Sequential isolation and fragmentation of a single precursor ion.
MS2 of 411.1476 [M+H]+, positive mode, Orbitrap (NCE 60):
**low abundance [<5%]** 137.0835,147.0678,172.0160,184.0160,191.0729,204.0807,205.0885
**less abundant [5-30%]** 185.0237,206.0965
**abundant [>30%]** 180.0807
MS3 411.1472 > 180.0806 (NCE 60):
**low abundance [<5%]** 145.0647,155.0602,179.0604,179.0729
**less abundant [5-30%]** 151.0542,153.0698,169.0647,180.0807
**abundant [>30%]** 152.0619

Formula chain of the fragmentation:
C23H24ClN2O3+ -(C10H14ClNO3)-> C13H10N+
formula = C23H23ClN2O3
smiles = COc1cc(NCC(O)Cn2c3ccccc3c3ccccc32)c(OC)cc1Cl
